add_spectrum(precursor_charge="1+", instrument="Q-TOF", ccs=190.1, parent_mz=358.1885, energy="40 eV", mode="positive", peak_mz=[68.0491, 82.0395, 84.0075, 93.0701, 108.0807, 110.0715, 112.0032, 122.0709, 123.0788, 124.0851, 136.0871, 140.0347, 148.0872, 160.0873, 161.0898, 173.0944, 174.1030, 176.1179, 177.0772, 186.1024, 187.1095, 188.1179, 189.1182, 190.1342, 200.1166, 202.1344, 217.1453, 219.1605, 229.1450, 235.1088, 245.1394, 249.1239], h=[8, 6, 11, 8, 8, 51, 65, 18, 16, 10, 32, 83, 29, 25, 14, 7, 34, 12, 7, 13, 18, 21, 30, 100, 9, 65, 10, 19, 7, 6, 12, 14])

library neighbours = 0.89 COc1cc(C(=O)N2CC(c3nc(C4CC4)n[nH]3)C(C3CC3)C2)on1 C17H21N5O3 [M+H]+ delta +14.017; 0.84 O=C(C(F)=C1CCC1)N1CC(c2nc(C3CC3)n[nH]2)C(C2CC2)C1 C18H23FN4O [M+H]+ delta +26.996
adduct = [M+H]+
neutral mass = 357.1801
candidate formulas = C18H23N5O3 (+3.2 ppm), C15H27ClF3N3O (+4.9 ppm), C10H27N7O5S (+5.0 ppm), C15H33ClNO4P (-6.6 ppm); 44 CHNOPSFCl formulas within 10 ppm
formula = C18H23N5O3
precursor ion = C18H24N5O3+
smiles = CCOc1cc(C(=O)N2CC(c3nc(C4CC4)n[nH]3)C(C3CC3)C2)on1
